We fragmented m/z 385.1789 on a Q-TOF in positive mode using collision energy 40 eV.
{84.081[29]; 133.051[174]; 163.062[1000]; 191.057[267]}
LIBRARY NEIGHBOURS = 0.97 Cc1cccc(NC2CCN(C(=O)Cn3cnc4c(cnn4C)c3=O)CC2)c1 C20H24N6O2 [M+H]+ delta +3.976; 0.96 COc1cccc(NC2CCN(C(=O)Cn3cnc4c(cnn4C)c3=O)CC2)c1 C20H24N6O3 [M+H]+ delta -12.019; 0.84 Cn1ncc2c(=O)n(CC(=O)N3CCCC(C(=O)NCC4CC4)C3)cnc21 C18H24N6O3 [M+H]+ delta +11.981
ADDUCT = [M+H]+
NEUTRAL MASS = 384.1710
FORMULA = C19H21FN6O2
FRAGMENTS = 191.057 C8H7N4O2+, 163.062 C7H7N4O+, 133.051 C6H5N4+
DIAGNOSTIC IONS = 84.081 = tetrahydropyridinium (piperidine type)
RDBE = 12
GROUPS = amide, aniline nitrogen, benzene ring, piperidine, pyrazole, pyrimidine, aryl fluoride
SMILES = Cn1ncc2c(=O)n(CC(=O)N3CCC(Nc4ccccc4F)CC3)cnc21
